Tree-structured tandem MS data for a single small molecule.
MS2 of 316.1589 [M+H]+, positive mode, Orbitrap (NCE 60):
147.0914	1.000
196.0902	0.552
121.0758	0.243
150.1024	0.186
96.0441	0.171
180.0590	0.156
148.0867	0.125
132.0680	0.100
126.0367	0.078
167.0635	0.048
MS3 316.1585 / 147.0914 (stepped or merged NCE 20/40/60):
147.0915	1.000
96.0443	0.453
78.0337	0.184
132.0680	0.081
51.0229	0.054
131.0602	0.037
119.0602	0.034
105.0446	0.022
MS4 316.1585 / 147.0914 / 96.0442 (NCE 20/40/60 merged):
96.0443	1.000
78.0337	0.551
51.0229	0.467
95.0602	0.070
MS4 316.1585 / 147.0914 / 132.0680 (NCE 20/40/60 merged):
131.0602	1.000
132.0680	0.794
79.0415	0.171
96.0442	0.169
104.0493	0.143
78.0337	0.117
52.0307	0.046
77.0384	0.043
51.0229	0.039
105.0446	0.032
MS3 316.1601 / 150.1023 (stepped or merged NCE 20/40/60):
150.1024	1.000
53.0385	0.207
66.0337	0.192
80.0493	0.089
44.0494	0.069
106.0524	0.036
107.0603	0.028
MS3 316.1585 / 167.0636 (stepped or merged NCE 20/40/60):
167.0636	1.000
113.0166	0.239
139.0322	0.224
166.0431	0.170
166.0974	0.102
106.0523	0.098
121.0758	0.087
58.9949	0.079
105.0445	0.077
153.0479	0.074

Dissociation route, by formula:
C16H22N5S+, minus C7H11N3S gives C9H11N2+, minus CH3 gives C8H8N2+
C16H22N5S+, minus C8H10N2S gives C8H12N3+
C16H22N5S+, minus C8H11N3 gives C8H11N2S+
1. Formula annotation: C16H21N5S
2. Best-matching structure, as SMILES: CSc1nc(C)c(C)c(N2CCN(c3ccccn3)CC2)n1
3. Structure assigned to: 4,5-dimethyl-2-(methylsulfanyl)-6-[4-(pyridin-2-yl)piperazin-1-yl]pyrimidine
